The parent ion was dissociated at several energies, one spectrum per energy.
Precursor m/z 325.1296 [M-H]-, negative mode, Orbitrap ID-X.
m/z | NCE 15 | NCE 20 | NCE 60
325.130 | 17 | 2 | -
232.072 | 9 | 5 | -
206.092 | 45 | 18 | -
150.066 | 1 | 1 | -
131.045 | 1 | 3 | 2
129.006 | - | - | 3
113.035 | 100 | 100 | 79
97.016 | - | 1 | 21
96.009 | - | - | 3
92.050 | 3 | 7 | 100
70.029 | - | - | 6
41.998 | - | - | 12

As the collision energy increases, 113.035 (C4H5N2O2-) gives way to 92.050 (C6H6N-) as the dominant ion.
Q: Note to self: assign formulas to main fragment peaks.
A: 206.092 C10H12N3O2-; 113.035 C4H5N2O2-; 92.050 C6H6N-; 41.998 CNO-
Q: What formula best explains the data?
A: C17H18N4O3
Q: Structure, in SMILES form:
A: O=C(CCC(=O)Nc1ccccc1)NNC(=O)Nc1ccccc1
